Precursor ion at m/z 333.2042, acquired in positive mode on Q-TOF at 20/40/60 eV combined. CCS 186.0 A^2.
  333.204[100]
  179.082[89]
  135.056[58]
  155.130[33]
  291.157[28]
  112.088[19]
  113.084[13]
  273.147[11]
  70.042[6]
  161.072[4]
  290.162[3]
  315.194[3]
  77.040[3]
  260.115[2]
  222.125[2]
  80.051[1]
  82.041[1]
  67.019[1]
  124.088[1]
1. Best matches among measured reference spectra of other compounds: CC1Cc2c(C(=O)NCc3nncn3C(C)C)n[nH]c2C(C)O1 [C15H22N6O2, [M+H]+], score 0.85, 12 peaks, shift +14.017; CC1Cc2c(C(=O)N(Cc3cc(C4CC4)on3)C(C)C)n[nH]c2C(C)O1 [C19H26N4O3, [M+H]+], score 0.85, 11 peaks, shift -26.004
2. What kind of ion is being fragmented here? [M+H]+
3. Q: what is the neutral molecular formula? C16H24N6O2
4. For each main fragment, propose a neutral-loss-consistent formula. 291.157 C13H19N6O2+, 273.147 C13H17N6O+, 179.082 C9H11N2O2+, 155.130 C7H15N4+, 135.056 C7H7N2O+, 113.084 C4H9N4+, 112.088 C5H10N3+, 70.042 C2H4N3+
5. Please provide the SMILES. CC1Cc2c(C(=O)N(C)Cc3nncn3C(C)C)n[nH]c2C(C)O1
